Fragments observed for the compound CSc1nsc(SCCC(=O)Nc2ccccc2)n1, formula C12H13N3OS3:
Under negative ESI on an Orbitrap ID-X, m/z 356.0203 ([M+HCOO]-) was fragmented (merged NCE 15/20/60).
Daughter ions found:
Product m/z   Rel. Int.         Ion
===================================
    44.9978           3
    57.9753          52
   162.9460         100   C3H3N2S3-
   222.0162           6
